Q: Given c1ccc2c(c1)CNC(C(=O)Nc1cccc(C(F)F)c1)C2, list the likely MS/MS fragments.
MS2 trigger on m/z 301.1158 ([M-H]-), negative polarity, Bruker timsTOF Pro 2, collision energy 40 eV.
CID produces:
high: 102.035,142.048
mid: 122.041,197.053
low: 261.104,301.116
